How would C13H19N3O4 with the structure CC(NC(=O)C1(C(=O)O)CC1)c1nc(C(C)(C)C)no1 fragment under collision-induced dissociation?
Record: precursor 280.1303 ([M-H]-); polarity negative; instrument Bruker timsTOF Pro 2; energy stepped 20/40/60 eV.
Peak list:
strong (>30%): 84.0462 [C4H6NO-] 126.0558 [C6H8NO2-] 153.0671 236.1406 [C12H18N3O2-] 280.1311 [C13H18N3O4-]
medium (5-30%): 85.0410 108.0461 [C6H6NO-] 110.0363 [C4H4N3O-] 135.0565 [C7H7N2O-] 151.0875 [C8H11N2O-]
weak (<5%): 197.0565
Ion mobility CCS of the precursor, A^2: 175.9
